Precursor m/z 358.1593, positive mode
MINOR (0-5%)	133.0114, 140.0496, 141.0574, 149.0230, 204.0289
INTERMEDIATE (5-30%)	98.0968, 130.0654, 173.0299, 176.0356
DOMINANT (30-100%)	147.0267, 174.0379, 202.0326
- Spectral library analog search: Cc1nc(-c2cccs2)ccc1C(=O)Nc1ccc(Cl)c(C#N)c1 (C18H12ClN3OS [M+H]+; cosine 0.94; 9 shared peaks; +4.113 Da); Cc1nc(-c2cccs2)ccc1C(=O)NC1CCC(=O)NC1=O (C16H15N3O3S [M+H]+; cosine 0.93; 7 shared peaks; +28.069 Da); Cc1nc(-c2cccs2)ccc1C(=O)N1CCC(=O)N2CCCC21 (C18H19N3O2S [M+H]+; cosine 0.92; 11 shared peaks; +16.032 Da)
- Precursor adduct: [M+H]+
- Write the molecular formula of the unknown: C19H23N3O2S
- Give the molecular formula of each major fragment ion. 202.0326 C11H8NOS+; 174.0379 C10H8NS+; 173.0299 C10H7NS+
- What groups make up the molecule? amide, pyridine, thiophene
- Structural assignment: CNC(=O)C1(NC(=O)c2ccc(-c3cccs3)nc2C)CCCCC1
- Instrument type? Bruker timsTOF Pro 2
- CE: 60 eV
- Collision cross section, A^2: 192.2
